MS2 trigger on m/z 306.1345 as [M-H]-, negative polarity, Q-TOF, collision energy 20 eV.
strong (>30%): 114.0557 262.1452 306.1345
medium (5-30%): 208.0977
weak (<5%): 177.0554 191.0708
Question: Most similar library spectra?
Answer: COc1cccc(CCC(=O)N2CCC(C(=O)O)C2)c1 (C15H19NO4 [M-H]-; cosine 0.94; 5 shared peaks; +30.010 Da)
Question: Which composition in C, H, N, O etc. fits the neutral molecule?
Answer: C16H21NO5
Question: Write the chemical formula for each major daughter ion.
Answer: 262.1452 C15H20NO3-; 208.0977 C11H14NO3-; 114.0557 C5H8NO2-
Question: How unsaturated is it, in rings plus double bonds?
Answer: 7
Question: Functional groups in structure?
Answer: carboxylic acid; amide; methoxy; benzene ring; pyrrolidine
Question: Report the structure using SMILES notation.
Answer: COc1cc(CCC(=O)N2CCC(C(=O)O)C2)cc(OC)c1
